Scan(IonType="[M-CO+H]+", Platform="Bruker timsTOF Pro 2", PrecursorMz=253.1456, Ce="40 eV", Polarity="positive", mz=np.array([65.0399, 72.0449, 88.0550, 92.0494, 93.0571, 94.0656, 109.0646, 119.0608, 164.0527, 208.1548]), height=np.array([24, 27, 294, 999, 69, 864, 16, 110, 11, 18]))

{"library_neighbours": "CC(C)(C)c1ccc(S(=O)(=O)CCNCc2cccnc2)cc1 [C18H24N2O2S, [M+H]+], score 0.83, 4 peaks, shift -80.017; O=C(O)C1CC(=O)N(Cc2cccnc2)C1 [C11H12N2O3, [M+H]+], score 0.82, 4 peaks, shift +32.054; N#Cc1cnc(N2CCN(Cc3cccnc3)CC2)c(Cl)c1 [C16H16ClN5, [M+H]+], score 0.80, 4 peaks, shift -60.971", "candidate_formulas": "C16H16N4O (+3.0 ppm), C16H24S2 (+4.6 ppm), C8H20N6O3S (+5.3 ppm); 20 CHNOPSFCl formulas within 10 ppm", "formula": "C16H16N4O", "fragments": "119.0608 C7H7N2+, 94.0656 C6H8N+, 92.0494 C6H6N+", "smiles": "Cc1ncccc1C(=O)N(CCC#N)Cc1cccnc1"}
